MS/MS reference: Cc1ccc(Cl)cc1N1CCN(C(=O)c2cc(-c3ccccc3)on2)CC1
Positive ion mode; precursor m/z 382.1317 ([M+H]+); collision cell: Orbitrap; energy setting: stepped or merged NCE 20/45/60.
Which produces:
large, 30-100%: 382.1317 [C21H21ClN3O2+] 339.0892 [C19H16ClN2O2+]. medium, 5-30%: 190.0499 105.0334 241.0972 [C14H13N2O2+] 168.0575 [C9H11ClN+] 237.0790 [C12H14ClN2O+] 116.0494 [C8H6N+] 133.0886 [C9H11N+] 215.0817 [C12H11N2O2+]. small, 0-5%: 70.0286 [C3H4NO+] 208.0763 118.0651 [C8H8N+] 171.0554 [C10H7N2O+] 213.1022 [C13H13N2O+] 170.0601.
